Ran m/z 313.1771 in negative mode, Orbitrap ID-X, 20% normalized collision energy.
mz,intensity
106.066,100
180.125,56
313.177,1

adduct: [M-H]-
candidate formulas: C11H22F4N6 (+0.5 ppm), C21H24F2 (-0.7 ppm), C18H31ClS (+2.8 ppm), C16H22N6O (-3.6 ppm); 13 CHNOPSFCl formulas within 5 ppm
formula: C16H22N6O
smiles: Cc1ccccc1NC(=O)Nc1cnc(N(C)C)nc1N(C)C
